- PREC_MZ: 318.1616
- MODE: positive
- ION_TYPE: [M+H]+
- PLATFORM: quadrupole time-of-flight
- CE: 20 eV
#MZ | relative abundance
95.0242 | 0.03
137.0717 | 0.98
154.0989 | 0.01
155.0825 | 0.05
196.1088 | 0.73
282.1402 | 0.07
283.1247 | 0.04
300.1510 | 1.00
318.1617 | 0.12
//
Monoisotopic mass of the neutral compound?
317.1540
Formula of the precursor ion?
C17H21FN3O2+
What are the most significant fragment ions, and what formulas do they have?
300.1510 C17H19FN3O+, 282.1402 C17H17FN3+, 196.1088 C9H14N3O2+
Formula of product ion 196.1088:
C9H14N3O2+
Which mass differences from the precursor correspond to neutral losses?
H2O (water) to 300.1510; H4O2 (two waters) to 282.1402
Proposed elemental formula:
C17H20FN3O2
Calc. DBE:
9
What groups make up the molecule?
amide; alcohol; benzene ring; pyrrolidine; imidazole; aryl fluoride
Structure, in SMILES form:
CC(C)n1cnc(C(=O)N2CC(O)CC2c2ccc(F)cc2)c1
